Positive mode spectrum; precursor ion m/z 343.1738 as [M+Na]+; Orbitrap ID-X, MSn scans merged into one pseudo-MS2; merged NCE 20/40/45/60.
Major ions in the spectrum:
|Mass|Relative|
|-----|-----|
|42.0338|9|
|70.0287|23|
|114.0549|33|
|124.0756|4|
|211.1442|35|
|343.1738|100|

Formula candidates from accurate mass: C14H26F2N4S (-0.1 ppm), C16H24N4O3 (-0.8 ppm), C9H24N10OS (-3.0 ppm), C9H21FN10O2 (+4.0 ppm); 11 CHNOPSFCl formulas within 5 ppm
Formula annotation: C16H24N4O3
MS2 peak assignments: 211.1442 C11H19N2O2+, 124.0756 C7H10NO+, 114.0549 C5H8NO2+, 70.0287 C3H4NO+, 42.0338 C2H4N+
Suggested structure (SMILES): Cc1cnc(OCC2CCCN(C(=O)N3CCOCC3)C2)nc1
